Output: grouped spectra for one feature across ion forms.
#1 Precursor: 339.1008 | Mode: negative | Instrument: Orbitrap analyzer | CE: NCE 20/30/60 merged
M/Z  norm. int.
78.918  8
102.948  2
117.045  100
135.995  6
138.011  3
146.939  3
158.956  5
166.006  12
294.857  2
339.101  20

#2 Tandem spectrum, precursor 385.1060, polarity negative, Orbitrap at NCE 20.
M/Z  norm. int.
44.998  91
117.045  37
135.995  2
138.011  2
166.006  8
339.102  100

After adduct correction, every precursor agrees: 340.1081 from 339.1008 as [M-H]-, 340.1078 from 385.1060 as [M+HCOO]-.
FORMULA	C18H17ClN4O
FRAGMENTS	from the [M-H]- precursor, 166.006 C8H5ClNO-, 117.045 C7H5N2-
SMILES	O=C(NCc1ccc(Cl)cc1)N1CC(n2cnc3ccccc32)C1
